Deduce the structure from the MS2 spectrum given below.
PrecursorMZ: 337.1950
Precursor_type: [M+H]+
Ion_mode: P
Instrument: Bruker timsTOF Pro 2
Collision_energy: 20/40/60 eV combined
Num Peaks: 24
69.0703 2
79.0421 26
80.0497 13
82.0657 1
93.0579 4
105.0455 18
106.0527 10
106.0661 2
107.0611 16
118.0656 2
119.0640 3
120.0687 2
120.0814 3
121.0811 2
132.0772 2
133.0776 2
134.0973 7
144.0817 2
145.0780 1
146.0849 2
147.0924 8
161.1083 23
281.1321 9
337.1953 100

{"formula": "C18H28N2O2S", "smiles": "CC1(CS(=O)(=O)N2CC(C)(C)C2c2ccncc2)CCCCC1"}
